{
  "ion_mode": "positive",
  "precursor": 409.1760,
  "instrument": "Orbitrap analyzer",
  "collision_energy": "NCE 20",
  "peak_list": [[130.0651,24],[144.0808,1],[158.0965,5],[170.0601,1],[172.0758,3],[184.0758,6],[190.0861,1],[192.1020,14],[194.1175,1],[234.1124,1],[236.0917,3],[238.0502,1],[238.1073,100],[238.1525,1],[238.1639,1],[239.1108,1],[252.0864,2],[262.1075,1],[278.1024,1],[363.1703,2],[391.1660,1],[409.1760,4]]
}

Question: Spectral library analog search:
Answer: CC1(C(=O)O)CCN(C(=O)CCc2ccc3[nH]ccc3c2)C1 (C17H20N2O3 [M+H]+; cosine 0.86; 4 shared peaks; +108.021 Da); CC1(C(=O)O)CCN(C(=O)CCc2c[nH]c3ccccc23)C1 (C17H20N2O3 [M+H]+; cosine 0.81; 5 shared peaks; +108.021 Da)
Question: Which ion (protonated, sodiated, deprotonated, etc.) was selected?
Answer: [M+H]+
Question: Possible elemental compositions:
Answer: C23H24N2O5 (+0.5 ppm), C16H30ClN4O4P (-1.5 ppm), C26H29ClS (+2.1 ppm); 70 CHNOPSFCl formulas within 5 ppm
Question: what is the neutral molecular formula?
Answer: C23H24N2O5
Question: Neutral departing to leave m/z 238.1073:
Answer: C11H9NO
Question: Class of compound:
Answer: Organoheterocyclic compounds > Indoles and derivatives > Tryptamines and derivatives
Question: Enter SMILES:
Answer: COc1cc2c(cc1OC)CN(C(=O)CCc1c[nH]c3ccccc13)C(C(=O)O)C2
